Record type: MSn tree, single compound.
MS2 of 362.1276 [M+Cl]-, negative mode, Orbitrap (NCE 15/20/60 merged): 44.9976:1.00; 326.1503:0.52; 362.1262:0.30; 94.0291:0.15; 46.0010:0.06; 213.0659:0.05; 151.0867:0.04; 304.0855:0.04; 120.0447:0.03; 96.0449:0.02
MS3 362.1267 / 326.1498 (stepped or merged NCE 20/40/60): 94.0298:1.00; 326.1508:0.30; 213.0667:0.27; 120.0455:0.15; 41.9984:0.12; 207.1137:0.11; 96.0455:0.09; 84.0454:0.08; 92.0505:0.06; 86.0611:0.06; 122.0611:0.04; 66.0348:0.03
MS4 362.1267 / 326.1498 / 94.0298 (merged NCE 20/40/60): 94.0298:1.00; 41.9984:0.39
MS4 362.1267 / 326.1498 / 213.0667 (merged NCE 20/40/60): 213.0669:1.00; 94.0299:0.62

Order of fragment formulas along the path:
C18H21ClN3O3-, minus ClH gives C18H20N3O3-, minus C13H16N2O2 gives C5H4NO-
C18H21ClN3O3-, minus ClH gives C18H20N3O3-, minus C6H11NO gives C12H9N2O2-
{"formula": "C18H21N3O3", "name": "1-[2-(MORPHOLIN-4-YL)ETHYL]-6-OXO-N-PHENYL-1,6-DIHYDROPYRIDINE-3-CARBOXAMIDE", "smiles": "O=C(Nc1ccccc1)c1ccc(=O)n(CCN2CCOCC2)c1"}
